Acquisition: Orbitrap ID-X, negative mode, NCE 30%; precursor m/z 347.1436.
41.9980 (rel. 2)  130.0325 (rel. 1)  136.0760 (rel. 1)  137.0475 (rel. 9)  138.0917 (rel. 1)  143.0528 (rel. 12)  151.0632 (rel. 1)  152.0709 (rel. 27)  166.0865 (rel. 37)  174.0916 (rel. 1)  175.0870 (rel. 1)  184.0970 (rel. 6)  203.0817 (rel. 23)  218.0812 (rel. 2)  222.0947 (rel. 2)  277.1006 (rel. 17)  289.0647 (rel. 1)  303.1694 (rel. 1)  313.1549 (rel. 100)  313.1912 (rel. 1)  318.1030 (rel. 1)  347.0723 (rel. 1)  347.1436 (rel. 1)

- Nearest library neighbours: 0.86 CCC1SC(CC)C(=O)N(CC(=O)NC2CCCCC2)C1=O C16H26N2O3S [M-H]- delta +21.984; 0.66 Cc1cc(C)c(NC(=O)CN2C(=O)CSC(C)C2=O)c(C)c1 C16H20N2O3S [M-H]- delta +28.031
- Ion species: [M-H]-
- Composition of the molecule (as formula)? C18H24N2O3S
- Interpreted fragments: 313.1549 C18H21N2O3-, 166.0865 C9H12NO2-, 152.0709 C8H10NO2-
- Structural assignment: CCC1SC(CC)C(=O)N(CC(=O)Nc2cccc(C)c2C)C1=O
